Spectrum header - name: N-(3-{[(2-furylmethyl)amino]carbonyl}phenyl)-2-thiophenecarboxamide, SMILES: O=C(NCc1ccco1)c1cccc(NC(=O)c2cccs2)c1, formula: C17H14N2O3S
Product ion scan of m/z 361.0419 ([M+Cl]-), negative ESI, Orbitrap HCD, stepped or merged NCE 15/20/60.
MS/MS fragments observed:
Ion m/z | 325.0653 | 82.9955 | 41.9980 | 241.0605 | 92.0497 | 161.0344 | 361.0415
Rel. Int. | 100 | 29 | 8 | 7 | 6 | 6 | 4
